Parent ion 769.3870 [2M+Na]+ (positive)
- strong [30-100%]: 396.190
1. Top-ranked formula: C20H27N3O4
2. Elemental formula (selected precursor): C40H54N6NaO8+
3. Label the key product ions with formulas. 396.190 C20H27N3NaO4+
4. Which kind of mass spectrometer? Bruker timsTOF Pro 2
5. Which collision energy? 20 eV
6. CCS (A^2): 273.6
